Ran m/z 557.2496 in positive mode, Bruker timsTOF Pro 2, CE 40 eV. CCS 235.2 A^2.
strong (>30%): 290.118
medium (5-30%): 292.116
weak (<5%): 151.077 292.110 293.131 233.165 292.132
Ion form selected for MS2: [2M+Na]+. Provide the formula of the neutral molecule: C14H21NO2S. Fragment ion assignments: 290.118 C14H21NNaO2S+. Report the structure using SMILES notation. COc1ccc(SC(C)C(=O)NC(C)(C)C)cc1.
